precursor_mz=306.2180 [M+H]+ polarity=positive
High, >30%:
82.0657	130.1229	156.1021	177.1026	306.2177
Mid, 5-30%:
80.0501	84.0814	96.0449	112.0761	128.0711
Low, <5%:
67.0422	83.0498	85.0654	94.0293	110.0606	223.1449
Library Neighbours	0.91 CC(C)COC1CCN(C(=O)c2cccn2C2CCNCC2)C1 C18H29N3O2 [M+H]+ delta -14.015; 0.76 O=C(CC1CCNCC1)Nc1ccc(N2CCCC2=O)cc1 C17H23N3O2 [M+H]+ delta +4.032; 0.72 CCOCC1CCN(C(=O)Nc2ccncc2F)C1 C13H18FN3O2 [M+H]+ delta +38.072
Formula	C17H27N3O2
Fragments	177.1026 C10H13N2O+, 156.1021 C8H14NO2+, 130.1229 C7H16NO+, 84.0814 C5H10N+, 82.0657 C5H8N+
Diagnostic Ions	84.0814 = tetrahydropyridinium (piperidine type)
Name	4-{2-[3-(ethoxymethyl)pyrrolidine-1-carbonyl]-1H-pyrrol-1-yl}piperidine
Smiles	CCOCC1CCN(C(=O)c2cccn2C2CCNCC2)C1
Instrument	Bruker timsTOF Pro 2
Collision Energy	20/40/60 eV combined
Ccs	176.2
